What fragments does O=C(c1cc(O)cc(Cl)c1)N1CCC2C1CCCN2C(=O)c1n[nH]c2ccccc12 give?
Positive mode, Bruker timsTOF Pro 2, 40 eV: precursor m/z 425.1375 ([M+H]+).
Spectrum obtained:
> 30 %: m/z 145.0402, 110.0967
5–30 %: m/z 154.9902, 281.1055
≤ 5 %: m/z 253.0759, 126.9944
